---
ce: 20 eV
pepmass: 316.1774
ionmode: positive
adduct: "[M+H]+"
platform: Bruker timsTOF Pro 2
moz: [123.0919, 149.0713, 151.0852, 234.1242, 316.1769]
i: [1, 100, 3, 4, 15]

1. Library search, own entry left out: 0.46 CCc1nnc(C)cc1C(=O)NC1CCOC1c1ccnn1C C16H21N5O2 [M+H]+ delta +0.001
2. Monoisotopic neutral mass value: 315.1695
3. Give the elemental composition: C16H21N5O2
4. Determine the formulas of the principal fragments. 234.1242 C12H16N3O2+; 151.0852 C8H11N2O+; 149.0713 C8H9N2O+
5. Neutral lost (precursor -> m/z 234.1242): C4H6N2
6. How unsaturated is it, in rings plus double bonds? 9
7. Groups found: amide; pyridine; pyrazole
8. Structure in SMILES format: CN(C)c1ccc(C(=O)NC2CCOC2c2ccnn2C)cn1
